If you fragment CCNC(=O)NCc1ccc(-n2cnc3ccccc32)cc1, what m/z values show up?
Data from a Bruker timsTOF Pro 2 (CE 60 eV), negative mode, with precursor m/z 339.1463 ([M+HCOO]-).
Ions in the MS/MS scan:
117.046;1.00,166.067;0.19,193.074;0.16,193.083;0.08
Collision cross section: 201.1
